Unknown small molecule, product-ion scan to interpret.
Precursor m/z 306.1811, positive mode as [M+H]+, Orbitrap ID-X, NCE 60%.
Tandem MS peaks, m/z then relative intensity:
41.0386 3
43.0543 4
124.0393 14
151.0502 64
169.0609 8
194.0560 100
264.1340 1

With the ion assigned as [M+H]+, the free molecule has mass 306.1811 - 1.0073 = 305.1738.
8 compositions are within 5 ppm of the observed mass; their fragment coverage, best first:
C16H23N3O3 -0.4 ppm, 100%
C14H25F2N3S +0.3 ppm, 60%
C10H24N7O2P +3.0 ppm, 11%
C9H20FN9O2 +4.7 ppm, 11%
Selected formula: C16H23N3O3 (error -0.4 ppm, RDBE 7).
Proposed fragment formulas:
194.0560 C8H8N3O3+, loss of C8H16
43.0543 C3H7+, loss of C13H17N3O3
Product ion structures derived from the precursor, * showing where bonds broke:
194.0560 *Oc1ccnc2c1c(=O)n(*)c(=O)n2C
This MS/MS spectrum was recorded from CCCOc1ccnc2c1c(=O)n(CCC(C)C)c(=O)n2C, which has the formula C16H23N3O3.
Other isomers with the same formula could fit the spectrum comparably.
